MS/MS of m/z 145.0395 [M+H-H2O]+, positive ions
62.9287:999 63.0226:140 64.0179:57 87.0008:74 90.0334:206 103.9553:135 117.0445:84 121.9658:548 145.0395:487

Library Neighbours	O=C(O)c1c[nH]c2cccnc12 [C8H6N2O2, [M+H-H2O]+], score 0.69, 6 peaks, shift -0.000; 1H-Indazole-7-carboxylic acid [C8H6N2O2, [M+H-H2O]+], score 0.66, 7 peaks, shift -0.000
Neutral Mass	162.0429
Formula	C8H6N2O2
Fragments	117.0445 C7H5N2+
Neutral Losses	CO (carbon monoxide) to 117.0445
Groups	carboxylic acid, benzene ring, pyrazole
Smiles	O=C(O)c1n[nH]c2ccccc12
Name	Indazole-3-carboxylic acid
Instrument	Orbitrap ID-X
Collision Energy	merged NCE 20/30/60
